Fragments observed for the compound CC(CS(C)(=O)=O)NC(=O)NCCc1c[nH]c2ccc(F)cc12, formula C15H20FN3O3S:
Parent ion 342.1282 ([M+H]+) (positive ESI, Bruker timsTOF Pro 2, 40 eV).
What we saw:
92.0503 3
93.0533 2
95.0164 3
115.0543 2
121.0322 14
138.0587 38
142.0660 2
161.0641 2
162.0717 100
205.0778 2
Ion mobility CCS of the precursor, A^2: 248.3
